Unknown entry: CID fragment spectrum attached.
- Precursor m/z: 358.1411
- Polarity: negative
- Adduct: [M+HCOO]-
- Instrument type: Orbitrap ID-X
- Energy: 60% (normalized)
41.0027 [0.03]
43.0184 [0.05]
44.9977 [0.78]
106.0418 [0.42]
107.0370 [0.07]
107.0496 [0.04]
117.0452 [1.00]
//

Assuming [M+HCOO]-, subtracting the adduct gives 358.1411 - 44.9982 = 313.1429 Da for the neutral.
Formula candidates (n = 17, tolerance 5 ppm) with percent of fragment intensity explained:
C17H19N3O3 +0.8 ppm, 100%
C10H19N9OS -1.4 ppm, 100%
C15H21F2N3S +1.5 ppm, 100%
C14H20FN3O4 -2.8 ppm, 100%
C12H20ClN7O +3.5 ppm, 100%
Coverage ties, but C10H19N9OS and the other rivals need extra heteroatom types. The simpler C17H19N3O3 is right (+0.8 ppm; RDBE 10).
Which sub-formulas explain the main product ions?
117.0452 C7H5N2-, loss of C11H15NO5
107.0496 C7H7O-, loss of C11H13N3O4
107.0370 C6H5NO-, loss of C12H15N2O4
43.0184 C2H3O-, loss of C16H17N3O4
Portions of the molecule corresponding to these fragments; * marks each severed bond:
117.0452 *NN=Cc1ccccc1*
107.0496 *c1ccc(OC)cc1
107.0370 *Nc1ccc(O*)cc1
Hence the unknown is CCOc1ccccc1C=NNC(=O)Nc1ccc(OC)cc1, corresponding to C17H19N3O3.
